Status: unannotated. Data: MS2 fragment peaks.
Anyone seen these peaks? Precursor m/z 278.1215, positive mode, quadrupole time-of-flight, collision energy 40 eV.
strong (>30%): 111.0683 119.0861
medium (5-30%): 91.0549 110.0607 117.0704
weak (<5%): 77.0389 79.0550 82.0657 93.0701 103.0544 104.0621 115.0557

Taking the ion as [M+H]+, the neutral mass is 278.1215 - 1.0073 = 277.1142 Da.
Formula: C15H19NO2S, +2.1 ppm, RDBE 7 (one of 18 candidates at 10 ppm).
Peak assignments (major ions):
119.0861 C9H11+, loss of C6H9NO2S
117.0704 C9H9+, loss of C6H11NO2S
111.0683 C6H9NO+, loss of C9H11OS
110.0607 C6H8NO+, loss of C9H12OS
104.0621 C8H8+, loss of C7H12NO2S
103.0544 C8H7+, loss of C7H13NO2S
91.0549 C7H7+, loss of C8H13NO2S; benzyl/tropylium
So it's Cc1ccc(C)c(CS(=O)Cc2nc(C)c(C)o2)c1, which fits C15H19NO2S.
Stereo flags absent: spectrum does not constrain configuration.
